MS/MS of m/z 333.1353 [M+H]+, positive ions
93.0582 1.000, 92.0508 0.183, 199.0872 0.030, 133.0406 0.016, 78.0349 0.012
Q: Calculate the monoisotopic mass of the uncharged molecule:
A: 332.1273
Q: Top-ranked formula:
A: C19H16N4O2
Q: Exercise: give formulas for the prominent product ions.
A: 199.0872 C12H11N2O+, 93.0582 C6H7N+, 92.0508 C6H6N+
Q: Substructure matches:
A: amide, nitrile, benzene ring, pyridine
Q: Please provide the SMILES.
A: C(#N)c1cc(C(=O)Nc2cccc(OCc3ccncc3)c2)n(C)c1
Q: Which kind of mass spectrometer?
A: Bruker timsTOF Pro 2
Q: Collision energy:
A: 60 eV
Q: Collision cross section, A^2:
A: 174.9
